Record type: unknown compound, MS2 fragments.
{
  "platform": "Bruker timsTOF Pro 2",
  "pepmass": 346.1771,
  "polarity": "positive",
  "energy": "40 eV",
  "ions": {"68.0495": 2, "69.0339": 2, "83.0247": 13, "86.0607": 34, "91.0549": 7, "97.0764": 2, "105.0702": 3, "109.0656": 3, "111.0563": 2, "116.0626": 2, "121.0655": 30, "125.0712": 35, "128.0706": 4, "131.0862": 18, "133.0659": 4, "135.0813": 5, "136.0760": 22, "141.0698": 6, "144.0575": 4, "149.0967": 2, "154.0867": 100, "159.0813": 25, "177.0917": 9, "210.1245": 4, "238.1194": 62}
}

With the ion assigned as [M+H]+, the free molecule has mass 346.1771 - 1.0073 = 345.1698.
Of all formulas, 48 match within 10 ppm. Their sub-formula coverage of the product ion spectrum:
C11H23N9O2S +0.8 ppm, 100%
C18H23N3O4 +2.8 ppm, 100%
C13H21F2N7O2 -7.7 ppm, 100%
Rather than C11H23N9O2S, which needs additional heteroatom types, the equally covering C18H23N3O4 is selected (+2.8 ppm, RDBE 9).
Working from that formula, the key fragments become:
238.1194 C11H16N3O3+, loss of C7H8O
159.0813 C11H11O+, loss of C7H13N3O3
154.0867 C8H12NO2+, loss of C10H12N2O2
136.0760 C8H10NO+, loss of C10H14N2O3
125.0712 C6H9N2O+, loss of C12H15NO3
121.0655 C8H9O+, loss of C10H15N3O3
86.0607 C4H8NO+, loss of C14H16N2O3
Cleavage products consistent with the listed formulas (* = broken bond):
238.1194 *CCCC(=O)N1CC(O)CC1c1nc(C)no1
154.0867 *CCCC(=O)N1CC(O)CC1*
121.0655 *COc1ccccc1C
86.0607 *C1CC(O)CN1*
Final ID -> Cc1noc(C2CC(O)CN2C(=O)CCCOc2ccccc2C)n1 | C18H23N3O4
